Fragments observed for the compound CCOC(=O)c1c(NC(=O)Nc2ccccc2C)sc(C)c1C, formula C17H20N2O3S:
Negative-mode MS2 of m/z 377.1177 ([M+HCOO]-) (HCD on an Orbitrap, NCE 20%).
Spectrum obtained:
5–30 % | 152.0168,331.1109 [C17H19N2O3S-]
> 30 % | 198.0586 [C9H12NO2S-]
